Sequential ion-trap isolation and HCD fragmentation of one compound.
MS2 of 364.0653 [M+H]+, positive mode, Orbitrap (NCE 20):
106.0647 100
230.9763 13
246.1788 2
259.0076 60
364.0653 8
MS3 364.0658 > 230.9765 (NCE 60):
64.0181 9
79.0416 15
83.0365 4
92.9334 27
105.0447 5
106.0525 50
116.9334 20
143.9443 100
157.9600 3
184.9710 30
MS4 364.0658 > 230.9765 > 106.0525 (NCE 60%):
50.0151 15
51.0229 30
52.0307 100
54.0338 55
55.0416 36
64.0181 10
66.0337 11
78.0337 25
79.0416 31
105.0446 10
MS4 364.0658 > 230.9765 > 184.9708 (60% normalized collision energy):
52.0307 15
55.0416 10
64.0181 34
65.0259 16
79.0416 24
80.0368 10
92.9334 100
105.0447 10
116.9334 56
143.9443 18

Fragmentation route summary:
C16H19BrN3O2+ -(C9H11N)-> C7H8BrN2O2+ -(CH2O2)-> C6H6BrN2+
Question: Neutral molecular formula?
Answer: C16H18BrN3O2
Question: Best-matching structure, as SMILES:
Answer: CCOC(=O)c1nc(N(C)CCc2ccccn2)ccc1Br
